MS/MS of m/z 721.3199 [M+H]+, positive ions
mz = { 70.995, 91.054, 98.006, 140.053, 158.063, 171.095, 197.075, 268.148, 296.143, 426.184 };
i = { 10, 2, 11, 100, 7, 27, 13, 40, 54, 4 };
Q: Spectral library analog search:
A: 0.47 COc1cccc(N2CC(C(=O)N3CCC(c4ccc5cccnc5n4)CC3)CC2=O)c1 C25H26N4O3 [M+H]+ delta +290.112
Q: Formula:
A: C37H48N6O5S2
Q: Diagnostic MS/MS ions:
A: 91.054 = benzyl/tropylium
Q: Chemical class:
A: Carboxylic acids and derivatives / Amino acids, peptides, and analogues
Q: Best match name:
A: ritonavir
Q: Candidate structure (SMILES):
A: CC(C)c1nc(CN(C)C(=O)NC(C(=O)NC(Cc2ccccc2)CC(O)C(Cc2ccccc2)NC(=O)OCc2cncs2)C(C)C)cs1
Q: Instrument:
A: Orbitrap ID-X
Q: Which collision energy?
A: stepped or merged NCE 15/20/60
